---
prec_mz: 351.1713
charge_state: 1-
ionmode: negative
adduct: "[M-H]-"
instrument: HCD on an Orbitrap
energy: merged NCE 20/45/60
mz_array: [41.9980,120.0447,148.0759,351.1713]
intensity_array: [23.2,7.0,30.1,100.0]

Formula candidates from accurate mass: C21H24N2O3 (-0.3 ppm), C13H26ClFN6O2 (-1.1 ppm), C16H25ClN6O (+2.1 ppm); 22 CHNOPSFCl formulas within 5 ppm
What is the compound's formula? C21H24N2O3
Resolved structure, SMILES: C1(CNC(=O)c2ccc(C)c(C)c2)CC(=O)N(c2ccc(OC)cc2)C1
